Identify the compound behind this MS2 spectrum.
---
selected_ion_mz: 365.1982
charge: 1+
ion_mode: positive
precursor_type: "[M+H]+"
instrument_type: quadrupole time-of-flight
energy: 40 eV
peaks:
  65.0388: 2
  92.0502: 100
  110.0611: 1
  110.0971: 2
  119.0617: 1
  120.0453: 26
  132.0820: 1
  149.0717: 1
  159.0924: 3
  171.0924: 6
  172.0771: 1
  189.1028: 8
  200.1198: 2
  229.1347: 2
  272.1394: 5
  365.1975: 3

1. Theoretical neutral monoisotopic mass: 364.1899
2. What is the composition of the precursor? C21H25N4O2+
3. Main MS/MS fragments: 272.1394 C15H18N3O2+; 189.1028 C11H13N2O+; 171.0924 C11H11N2+; 159.0924 C10H11N2+; 120.0453 C7H6NO+; 92.0502 C6H6N+
4. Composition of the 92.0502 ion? C6H6N+
5. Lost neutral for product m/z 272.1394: C6H7N
6. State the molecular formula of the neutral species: C21H24N4O2
7. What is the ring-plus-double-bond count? 12
8. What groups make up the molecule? amide; pyridine; pyrrolidine
9. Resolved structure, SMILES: N(C(=O)c1cccc(C)n1)(C1CC1)C1CCN(C(=O)c2cccc(C)n2)C1
